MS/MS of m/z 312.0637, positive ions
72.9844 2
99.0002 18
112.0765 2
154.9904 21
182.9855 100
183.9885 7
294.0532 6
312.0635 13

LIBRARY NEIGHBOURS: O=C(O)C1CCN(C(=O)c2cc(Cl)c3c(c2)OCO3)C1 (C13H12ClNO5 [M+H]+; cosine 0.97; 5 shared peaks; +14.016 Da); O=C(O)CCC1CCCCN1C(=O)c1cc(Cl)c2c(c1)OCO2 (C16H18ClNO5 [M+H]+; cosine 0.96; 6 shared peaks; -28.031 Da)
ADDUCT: [M+H]+
NEUTRAL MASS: 311.0561
FORMULA: C14H14ClNO5
FRAGMENTS: 294.0532 C14H13ClNO4+, 182.9855 C8H4ClO3+, 154.9904 C7H4ClO2+, 99.0002 C5H4Cl+
NEUTRAL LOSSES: H2O (water) to 294.0532
SMILES: O=C(O)C1CCCN(C(=O)c2cc(Cl)c3c(c2)OCO3)C1
NAME: 1-(7-chloro-1,3-dioxaindane-5-carbonyl)piperidine-3-carboxylic acid
INSTRUMENT: Bruker timsTOF Pro 2
COLLISION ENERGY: stepped 20/40/60 eV
CCS: 167.0
